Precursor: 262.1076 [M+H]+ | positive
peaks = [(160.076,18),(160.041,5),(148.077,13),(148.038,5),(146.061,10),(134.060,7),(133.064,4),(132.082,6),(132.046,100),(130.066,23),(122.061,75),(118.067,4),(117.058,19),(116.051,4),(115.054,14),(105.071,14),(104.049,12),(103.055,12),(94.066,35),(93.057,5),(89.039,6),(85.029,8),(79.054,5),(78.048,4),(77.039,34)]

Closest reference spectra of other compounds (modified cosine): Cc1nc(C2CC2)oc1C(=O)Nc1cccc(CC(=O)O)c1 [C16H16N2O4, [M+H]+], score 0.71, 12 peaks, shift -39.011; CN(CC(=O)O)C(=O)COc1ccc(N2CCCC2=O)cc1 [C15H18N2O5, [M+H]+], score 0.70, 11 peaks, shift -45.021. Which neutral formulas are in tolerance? C6H17ClFN5O3 (-0.3 ppm), C14H15NO4 (+0.8 ppm), C7H15N7O2S (-1.8 ppm); 17 CHNOPSFCl formulas within 10 ppm. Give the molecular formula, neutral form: C14H15NO4. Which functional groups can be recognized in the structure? carboxylic acid, amide, phenol, benzene ring. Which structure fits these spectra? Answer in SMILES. O=C(O)C1CC1C(=O)N1CCCc2cccc(O)c21. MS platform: Bruker timsTOF Pro 2. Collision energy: 60 eV. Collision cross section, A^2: 157.8.
